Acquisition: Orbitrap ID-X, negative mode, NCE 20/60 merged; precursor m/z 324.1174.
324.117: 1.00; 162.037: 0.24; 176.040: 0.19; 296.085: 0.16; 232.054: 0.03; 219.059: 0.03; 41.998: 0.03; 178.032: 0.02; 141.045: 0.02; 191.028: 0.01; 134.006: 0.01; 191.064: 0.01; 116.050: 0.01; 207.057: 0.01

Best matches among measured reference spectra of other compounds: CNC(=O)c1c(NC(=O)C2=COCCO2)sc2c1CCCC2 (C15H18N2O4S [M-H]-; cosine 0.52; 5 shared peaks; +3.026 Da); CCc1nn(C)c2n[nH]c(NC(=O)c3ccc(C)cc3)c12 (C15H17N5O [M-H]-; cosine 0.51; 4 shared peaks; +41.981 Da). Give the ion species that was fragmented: [M-H]-. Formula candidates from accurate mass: C17H21ClFNO2 (+0.6 ppm), C18H19N3OS (-0.6 ppm), C20H20ClNO (+4.1 ppm), C9H19F4N3O5 (-4.3 ppm); 22 CHNOPSFCl formulas within 5 ppm. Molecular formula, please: C18H19N3OS. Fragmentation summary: 296.085 C16H14N3OS-; 232.054 C11H10N3OS-; 219.059 C11H11N2OS-; 176.040 C9H8N2S-. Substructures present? benzene ring, thiophene, pyrimidine. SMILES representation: Cn1c(NCc2ccccc2)nc2sc3c(c2c1=O)CCCC3.
